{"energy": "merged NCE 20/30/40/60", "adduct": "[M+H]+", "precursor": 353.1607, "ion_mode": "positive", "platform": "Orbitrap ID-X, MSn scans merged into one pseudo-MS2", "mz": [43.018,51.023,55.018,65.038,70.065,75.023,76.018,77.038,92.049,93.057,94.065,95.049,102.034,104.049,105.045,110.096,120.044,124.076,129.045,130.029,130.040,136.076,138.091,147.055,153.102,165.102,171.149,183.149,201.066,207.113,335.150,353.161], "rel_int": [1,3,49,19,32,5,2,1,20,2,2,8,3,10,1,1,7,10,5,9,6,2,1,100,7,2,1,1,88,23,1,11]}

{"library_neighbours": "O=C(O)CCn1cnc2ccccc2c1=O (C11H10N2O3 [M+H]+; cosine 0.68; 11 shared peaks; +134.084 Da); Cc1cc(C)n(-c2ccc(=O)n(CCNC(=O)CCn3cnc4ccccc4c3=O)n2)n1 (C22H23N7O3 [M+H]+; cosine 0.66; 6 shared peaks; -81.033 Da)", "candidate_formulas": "C19H20N4O3 (-0.3 ppm), C12H20N10OS (-2.3 ppm), C14H23F3N4OS (-3.0 ppm), C16H21FN4O4 (-3.6 ppm); 29 CHNOPSFCl formulas within 5 ppm", "formula": "C19H20N4O3", "fragments": "201.066 C11H9N2O2+; 147.055 C8H7N2O+; 55.018 C3H3O+", "groups": "amide, benzene ring, pyrrolidine, pyrimidine", "smiles": "Cc1cc(C2CCCN2C(=O)CCn2cnc3ccccc3c2=O)no1", "name": "3-{3-[2-(5-methyl-1,2-oxazol-3-yl)pyrrolidin-1-yl]-3-oxopropyl}-3,4-dihydroquinazolin-4-one"}
